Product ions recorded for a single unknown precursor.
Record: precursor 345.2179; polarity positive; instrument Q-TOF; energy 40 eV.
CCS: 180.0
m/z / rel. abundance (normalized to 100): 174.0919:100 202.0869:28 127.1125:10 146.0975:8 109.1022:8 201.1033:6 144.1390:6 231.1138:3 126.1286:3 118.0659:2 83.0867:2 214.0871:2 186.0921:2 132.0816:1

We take [M+H]+, so the intact neutral weighs 345.2179 - 1.0073 = 344.2106 Da.
formula_candidates=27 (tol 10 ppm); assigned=C20H28N2O3; error=+1.8 ppm; rdbe=8
Explaining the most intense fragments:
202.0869 C12H12NO2+, loss of C8H17NO
201.1033 C12H13N2O+, loss of C8H16O2
174.0919 C11H12NO+, loss of C9H17NO2
146.0975 C10H12N+, loss of C10H17NO3
144.1390 C8H18NO+, loss of C12H11NO2
127.1125 C8H15O+, loss of C12H14N2O2
109.1022 C8H13+, loss of C12H16N2O3
This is N-[(4-ethyloxan-4-yl)methyl]-2-[3-(2-oxopyrrolidin-1-yl)phenyl]acetamide (C20H28N2O3): CCC1(CNC(=O)Cc2cccc(N3CCCC3=O)c2)CCOCC1
